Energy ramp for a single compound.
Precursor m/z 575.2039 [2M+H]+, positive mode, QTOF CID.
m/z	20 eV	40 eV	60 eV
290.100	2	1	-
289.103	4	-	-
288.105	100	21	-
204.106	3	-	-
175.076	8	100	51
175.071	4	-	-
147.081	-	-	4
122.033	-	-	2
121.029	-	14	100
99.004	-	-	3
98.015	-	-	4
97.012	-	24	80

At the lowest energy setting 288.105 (C16H18NO2S+) is the base peak; at the highest, 121.029 (C7H5O2+) is.
Fragments: 288.105 C16H18NO2S+, 175.076 C11H11O2+, 121.029 C7H5O2+, 97.012 C5H5S+
Formula: C16H17NO2S
Smiles: c1cc(C(=O)NCc2cccs2)ccc1OCC1CC1
